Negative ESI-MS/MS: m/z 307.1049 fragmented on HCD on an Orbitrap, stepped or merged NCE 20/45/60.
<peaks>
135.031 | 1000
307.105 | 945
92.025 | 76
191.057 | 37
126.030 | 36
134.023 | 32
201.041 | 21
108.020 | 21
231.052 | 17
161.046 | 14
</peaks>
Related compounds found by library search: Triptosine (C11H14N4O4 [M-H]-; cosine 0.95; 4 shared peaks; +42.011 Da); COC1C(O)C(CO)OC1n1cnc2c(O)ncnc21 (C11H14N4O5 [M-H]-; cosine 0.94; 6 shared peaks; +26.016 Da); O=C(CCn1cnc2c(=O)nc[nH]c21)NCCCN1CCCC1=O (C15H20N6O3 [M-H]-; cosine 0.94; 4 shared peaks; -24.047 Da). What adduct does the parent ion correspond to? [M-H]-. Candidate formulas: C13H16N4O5 (+0.3 ppm), C13H22ClFN2OS (-1.2 ppm), C14H20N4S2 (-2.5 ppm), C14H17FN4OS (+4.8 ppm); 23 CHNOPSFCl formulas within 5 ppm. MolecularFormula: C13H16N4O5. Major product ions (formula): 191.057 C8H7N4O2-; 135.031 C5H3N4O-; 134.023 C5H2N4O-. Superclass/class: Nucleosides, nucleotides, and analogues > Purine nucleosides. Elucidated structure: CC1(C)OC2C(CO)OC(n3cnc4c(=O)nc[nH]c43)C2O1. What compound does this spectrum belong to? 2',3'-O-Isopropylideneinosine.
